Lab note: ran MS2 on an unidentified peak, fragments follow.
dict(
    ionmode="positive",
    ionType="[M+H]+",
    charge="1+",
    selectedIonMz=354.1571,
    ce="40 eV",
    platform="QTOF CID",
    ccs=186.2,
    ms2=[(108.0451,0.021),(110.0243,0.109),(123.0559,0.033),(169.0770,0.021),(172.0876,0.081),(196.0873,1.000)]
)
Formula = C18H19N5O3
Smiles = C1(c2nc(-c3cccnc3)c[nH]2)CC(OC)CN1C(=O)c1ocnc1C
